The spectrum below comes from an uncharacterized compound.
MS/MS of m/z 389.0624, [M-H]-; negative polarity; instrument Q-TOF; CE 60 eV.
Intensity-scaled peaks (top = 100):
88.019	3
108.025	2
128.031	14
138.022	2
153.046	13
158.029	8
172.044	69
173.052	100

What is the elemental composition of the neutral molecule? C18H13ClF2N4O2. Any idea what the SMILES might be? Cc1cc(C(=O)Nc2ccc(C(N)=O)c(Cl)c2)nn1-c1ccc(F)cc1F.
